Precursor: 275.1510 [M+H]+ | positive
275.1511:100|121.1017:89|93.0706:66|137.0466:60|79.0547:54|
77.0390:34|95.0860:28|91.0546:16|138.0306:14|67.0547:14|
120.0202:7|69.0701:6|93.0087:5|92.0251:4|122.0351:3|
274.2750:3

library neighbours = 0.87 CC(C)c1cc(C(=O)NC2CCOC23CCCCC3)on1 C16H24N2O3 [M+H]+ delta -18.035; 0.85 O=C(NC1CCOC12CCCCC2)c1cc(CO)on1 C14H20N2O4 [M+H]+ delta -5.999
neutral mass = 274.1430
candidate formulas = C14H18N4O2 (+2.7 ppm), C14H26OS2 (+4.4 ppm), C8H20F2N4O4 (-5.6 ppm), C11H22N4O2S (-9.6 ppm); 13 CHNOPSFCl formulas within 10 ppm
formula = C14H18N4O2
smiles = O=c1cnc(-c2noc(CCCC3CCCC3)n2)c[nH]1
instrument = Bruker timsTOF Pro 2
collision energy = stepped 20/40/60 eV
ccs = 172.0
